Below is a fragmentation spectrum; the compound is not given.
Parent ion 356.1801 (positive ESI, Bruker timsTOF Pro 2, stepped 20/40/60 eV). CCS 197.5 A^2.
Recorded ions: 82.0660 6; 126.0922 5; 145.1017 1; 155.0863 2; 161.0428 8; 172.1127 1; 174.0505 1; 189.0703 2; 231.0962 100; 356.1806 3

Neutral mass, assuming [M+H]+: 356.1801 - 1.0073 = 355.1728 Da.
Formula: C20H25N3OS, +2.8 ppm, RDBE 10 (one of 47 candidates at 10 ppm).
Sub-formulas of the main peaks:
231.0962 C13H15N2S+, loss of C7H11NO
126.0922 C7H12NO+, loss of C13H14N2S
82.0660 C5H8N+, loss of C15H18N2OS
The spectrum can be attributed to N-[4-(2,3-dihydro-1H-inden-5-yl)-5-methyl-1,3-thiazol-2-yl]-3-(pyrrolidin-3-yl)propanamide, C20H25N3OS, c1(-c2nc(NC(=O)CCC3CCNC3)sc2C)ccc2c(c1)CCC2.
